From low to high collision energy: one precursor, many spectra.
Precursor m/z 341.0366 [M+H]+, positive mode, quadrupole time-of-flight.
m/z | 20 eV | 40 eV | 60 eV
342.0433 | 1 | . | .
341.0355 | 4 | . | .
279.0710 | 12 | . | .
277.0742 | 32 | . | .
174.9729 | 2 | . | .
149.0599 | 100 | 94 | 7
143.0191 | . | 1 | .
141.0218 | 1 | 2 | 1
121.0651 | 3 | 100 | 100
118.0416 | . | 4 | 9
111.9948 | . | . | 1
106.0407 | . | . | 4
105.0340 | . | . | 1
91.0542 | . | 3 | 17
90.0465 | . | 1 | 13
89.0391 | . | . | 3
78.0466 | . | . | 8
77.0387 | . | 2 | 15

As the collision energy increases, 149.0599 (C9H9O2+) gives way to 121.0651 (C8H9O+) as the dominant ion.
FRAGMENTS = 149.0599 C9H9O2+, 121.0651 C8H9O+, 91.0542 C7H7+, 90.0465 C7H6+, 77.0387 C6H5+
FORMULA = C14H13ClN2O4S
SMILES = COC(=O)c1ccc(CS(=O)(=O)Nc2ncccc2Cl)cc1
